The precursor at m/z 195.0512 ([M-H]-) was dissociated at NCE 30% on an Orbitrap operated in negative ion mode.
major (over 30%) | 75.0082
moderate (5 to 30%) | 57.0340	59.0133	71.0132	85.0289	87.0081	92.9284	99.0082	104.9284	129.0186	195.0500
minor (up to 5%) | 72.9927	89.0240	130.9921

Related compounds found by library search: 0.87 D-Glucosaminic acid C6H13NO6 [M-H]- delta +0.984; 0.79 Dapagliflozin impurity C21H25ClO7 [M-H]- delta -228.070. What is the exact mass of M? 196.0583. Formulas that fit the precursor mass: C6H12O7 (+0.9 ppm), C7H11ClF2N2 (+3.0 ppm), C7H16O2S2 (-3.5 ppm), C5H10F2N4S (-4.8 ppm). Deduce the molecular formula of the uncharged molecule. C6H12O7. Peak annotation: 99.0082 C4H3O3-; 89.0240 C3H5O3-; 87.0081 C3H3O3-; 85.0289 C4H5O2-; 75.0082 C2H3O3-; 71.0132 C3H3O2-; 59.0133 C2H3O2-; 57.0340 C3H5O-. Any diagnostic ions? 59.0133 = acetate or sugar cross-ring ion. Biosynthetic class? Carbohydrates / Saccharides / Monosaccharides. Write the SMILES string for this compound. O=C(O)C(O)C(O)C(O)C(O)CO. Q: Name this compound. gluconic acid.
